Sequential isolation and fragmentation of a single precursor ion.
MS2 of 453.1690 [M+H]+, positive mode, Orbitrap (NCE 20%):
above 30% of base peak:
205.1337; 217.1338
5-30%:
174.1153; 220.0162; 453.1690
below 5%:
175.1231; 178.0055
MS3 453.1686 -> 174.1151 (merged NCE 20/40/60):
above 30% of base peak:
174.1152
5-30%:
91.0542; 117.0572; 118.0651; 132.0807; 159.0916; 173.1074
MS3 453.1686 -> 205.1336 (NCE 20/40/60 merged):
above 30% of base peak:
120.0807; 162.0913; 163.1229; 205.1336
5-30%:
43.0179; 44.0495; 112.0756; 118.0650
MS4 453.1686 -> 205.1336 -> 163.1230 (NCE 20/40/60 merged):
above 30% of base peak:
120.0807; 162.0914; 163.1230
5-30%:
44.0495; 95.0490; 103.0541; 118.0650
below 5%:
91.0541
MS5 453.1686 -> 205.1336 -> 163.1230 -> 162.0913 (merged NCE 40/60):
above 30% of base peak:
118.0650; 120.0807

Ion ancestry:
C24H26ClN4O3+ -(C13H12ClN2O3)-> C11H14N2+
C24H26ClN4O3+ -(C12H9ClN2O2)-> C12H17N2O+ -(C2H2O)-> C10H15N2+
FORMULA: C24H25ClN4O3
SMILES: CC(=O)N1CCN(c2ccccc2CNC(=O)c2c(-c3ccccc3Cl)noc2C)CC1
